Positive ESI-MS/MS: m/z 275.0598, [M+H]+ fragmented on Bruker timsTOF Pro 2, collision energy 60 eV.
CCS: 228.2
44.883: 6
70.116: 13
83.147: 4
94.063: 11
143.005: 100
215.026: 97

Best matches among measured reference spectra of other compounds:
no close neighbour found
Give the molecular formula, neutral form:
C11H12ClFN2O3
MS2 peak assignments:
143.005 C7H5ClF+
Top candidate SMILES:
O(CCNC(=O)Cc1ccc(F)cc1Cl)C(N)=O
Give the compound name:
2-[2-(2-chloro-4-fluorophenyl)acetamido]ethyl carbamate
